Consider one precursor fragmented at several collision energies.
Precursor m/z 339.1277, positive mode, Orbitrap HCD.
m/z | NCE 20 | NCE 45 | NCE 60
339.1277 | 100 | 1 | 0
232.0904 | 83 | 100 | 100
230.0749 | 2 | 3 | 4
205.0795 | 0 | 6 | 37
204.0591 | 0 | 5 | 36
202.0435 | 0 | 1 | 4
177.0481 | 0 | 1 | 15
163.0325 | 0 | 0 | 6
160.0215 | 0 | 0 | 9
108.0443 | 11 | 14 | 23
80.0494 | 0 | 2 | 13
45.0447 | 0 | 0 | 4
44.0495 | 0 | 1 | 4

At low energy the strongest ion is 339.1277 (C18H19N4OS+), but at high energy 232.0904 (C12H14N3S+) outgrows it.
Which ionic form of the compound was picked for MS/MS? [M+H]+
Propose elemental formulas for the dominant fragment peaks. 232.0904 C12H14N3S+; 204.0591 C10H10N3S+; 177.0481 C9H9N2S+; 108.0443 C6H6NO+; 80.0494 C5H6N+
Empirical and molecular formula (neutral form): C18H18N4OS
Resolved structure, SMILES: c1cnc2c(c1)CN(c1ncnc3sc4c(c13)CCCC4)CCO2
